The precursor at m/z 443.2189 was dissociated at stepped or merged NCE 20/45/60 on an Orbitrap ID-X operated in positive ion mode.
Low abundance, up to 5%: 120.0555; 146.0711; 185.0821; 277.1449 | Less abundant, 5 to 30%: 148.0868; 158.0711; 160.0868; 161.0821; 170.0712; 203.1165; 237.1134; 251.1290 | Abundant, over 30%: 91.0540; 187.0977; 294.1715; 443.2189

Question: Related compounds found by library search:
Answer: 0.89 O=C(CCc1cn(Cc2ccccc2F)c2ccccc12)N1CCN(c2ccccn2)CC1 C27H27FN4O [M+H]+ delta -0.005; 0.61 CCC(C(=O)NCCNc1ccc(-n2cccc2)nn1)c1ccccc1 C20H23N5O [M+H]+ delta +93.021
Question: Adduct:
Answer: [M+H]+
Question: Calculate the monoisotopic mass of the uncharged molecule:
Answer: 442.2117
Question: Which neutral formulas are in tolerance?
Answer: C25H26N6O2 (-0.2 ppm), C20H37F2O4PS (-0.5 ppm), C21H37ClF2O3S (-0.9 ppm), C23H39O2PS2 (-2.9 ppm), C21H35Cl2F3N2 (-3.0 ppm); 73 CHNOPSFCl formulas within 5 ppm
Question: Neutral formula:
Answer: C25H26N6O2
Question: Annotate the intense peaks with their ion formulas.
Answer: 294.1715 C17H20N5+, 251.1290 C15H15N4+, 237.1134 C14H13N4+, 203.1165 C10H13N5+, 187.0977 C10H11N4+, 161.0821 C8H9N4+, 160.0868 C9H10N3+, 91.0540 C7H7+
Question: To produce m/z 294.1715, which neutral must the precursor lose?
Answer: C8H7NO2
Question: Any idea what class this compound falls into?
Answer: Benzene and substituted derivatives
Question: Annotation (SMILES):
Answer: COc1ccc(NC(=O)N2CCC3(C2)Nc2cccnc2N=C3NCc2ccccc2)cc1
